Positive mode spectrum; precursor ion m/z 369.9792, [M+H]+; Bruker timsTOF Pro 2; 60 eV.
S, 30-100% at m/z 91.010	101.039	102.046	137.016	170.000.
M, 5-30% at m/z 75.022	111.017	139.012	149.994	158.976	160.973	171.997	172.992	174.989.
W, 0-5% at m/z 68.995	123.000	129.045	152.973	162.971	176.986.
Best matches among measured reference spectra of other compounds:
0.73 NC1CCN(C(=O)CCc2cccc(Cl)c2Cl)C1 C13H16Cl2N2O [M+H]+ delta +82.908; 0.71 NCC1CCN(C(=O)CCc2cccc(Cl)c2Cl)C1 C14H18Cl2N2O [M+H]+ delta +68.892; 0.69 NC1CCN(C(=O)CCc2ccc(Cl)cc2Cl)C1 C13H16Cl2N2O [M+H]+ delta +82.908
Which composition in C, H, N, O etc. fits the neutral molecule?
C12H8Cl2F3N3OS
What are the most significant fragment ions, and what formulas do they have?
172.992 C8H7Cl2+; 170.000 C3H3F3N3S+; 158.976 C7H5Cl2+; 152.973 C3F3N2S+; 137.016 C8H6Cl+; 101.039 C8H5+; 75.022 C6H3+; 68.995 CF3+
Assigned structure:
O=C(CCc1cccc(Cl)c1Cl)Nc1nnc(C(F)(F)F)s1
